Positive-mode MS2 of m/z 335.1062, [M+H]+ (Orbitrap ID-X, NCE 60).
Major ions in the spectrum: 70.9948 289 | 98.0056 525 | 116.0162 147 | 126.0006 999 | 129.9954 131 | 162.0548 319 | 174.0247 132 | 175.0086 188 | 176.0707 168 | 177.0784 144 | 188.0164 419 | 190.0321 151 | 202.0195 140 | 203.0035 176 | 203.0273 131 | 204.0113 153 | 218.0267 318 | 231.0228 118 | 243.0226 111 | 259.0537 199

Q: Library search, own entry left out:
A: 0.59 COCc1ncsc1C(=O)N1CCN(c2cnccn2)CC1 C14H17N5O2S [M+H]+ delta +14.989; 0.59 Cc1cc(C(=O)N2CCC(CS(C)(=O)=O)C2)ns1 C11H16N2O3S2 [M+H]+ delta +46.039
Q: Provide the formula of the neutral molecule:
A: C16H18N2O4S
Q: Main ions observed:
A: 259.0537 C13H11N2O2S+, 176.0707 C10H10NO2+, 162.0548 C9H8NO2+, 126.0006 C5H4NOS+, 98.0056 C4H4NS+
Q: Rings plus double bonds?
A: 9
Q: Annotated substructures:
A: amide; methoxy; benzene ring; thiazole
Q: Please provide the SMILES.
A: COCc1ncsc1C(=O)N1CC(C)Oc2ccc(OC)cc21
